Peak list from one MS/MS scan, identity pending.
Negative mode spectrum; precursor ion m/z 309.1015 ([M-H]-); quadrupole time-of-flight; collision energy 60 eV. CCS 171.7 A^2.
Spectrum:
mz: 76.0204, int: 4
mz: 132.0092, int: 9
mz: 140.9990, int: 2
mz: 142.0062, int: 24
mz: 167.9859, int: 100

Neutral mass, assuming [M-H]-: 309.1015 + 1.0073 = 310.1088 Da.
Against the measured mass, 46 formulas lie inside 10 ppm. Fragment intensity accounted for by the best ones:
C15H19ClN2O3 +1.1 ppm, 99%
C14H19N2O4P +1.7 ppm, 100%
C13H15FN4O4 +3.4 ppm, 100%
C13H18N4O3S -3.8 ppm, 100%
Explained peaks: C15H19ClN2O3 ties C14H19N2O4P. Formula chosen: C15H19ClN2O3 (+1.1 ppm, RDBE 7).
Diagnostic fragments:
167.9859 C7H3ClNO2-, loss of C8H15NO
142.0062 C6H5ClNO-, loss of C9H13NO2
132.0092 C7H2NO2-, loss of C8H16ClNO
76.0204 C5H2N-, loss of C10H16ClNO3
The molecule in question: (2R)-N-[3-chloro-2-(propan-2-yloxy)phenyl]-6-oxopiperidine-2-carboxamide (C15H19ClN2O3), SMILES CC(C)Oc1c(Cl)cccc1NC(=O)C1CCCC(=O)N1.
